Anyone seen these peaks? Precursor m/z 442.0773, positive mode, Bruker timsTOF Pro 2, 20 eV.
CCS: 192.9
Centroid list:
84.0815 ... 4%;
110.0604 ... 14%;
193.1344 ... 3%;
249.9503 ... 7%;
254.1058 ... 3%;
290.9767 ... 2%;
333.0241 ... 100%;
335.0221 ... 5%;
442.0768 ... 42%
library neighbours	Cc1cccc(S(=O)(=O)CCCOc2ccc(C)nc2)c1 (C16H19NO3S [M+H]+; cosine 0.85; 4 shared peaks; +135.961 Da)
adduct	[M+H]+
formula	C21H20BrN3O3
smiles	Cc1ccc(OC2CCN(C(=O)c3c(O)cnc4c(Br)cccc34)CC2)nc1
name	8-bromo-4-{4-[(5-methylpyridin-2-yl)oxy]piperidine-1-carbonyl}quinolin-3-ol
